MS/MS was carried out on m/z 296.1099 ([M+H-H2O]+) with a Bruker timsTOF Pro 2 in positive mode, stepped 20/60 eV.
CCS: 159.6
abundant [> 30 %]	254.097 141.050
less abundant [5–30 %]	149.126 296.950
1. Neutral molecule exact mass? 313.1126
2. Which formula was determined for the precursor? C15H16F2NO3+
3. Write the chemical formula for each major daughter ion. 254.097 C13H14F2NO2+; 141.050 C8H7F2+
4. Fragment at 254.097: C13H14F2NO2+
5. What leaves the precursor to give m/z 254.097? C2H2O
6. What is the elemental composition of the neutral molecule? C15H17F2NO4
7. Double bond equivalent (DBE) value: 7
8. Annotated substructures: carboxylic acid, amide, benzene ring, morpholine, aryl fluoride
9. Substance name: 2-{4-[3-(2,3-difluorophenyl)propanoyl]morpholin-3-yl}acetic acid
10. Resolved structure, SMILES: O=C(O)CC1COCCN1C(=O)CCc1cccc(F)c1F
